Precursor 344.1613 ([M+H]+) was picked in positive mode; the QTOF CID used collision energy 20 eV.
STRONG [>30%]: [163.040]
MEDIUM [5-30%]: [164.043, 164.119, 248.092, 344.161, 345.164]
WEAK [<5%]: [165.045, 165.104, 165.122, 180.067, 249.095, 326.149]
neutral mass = 343.1532
precursor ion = C18H22N3O4+
fragments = 248.092 C13H14NO4+, 164.119 C9H14N3+, 163.040 C9H7O3+
formula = C18H21N3O4
rdbe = 10
smiles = Cc1nn(C)cc1C1OCCC1NC(=O)c1cccc2c1OCCO2
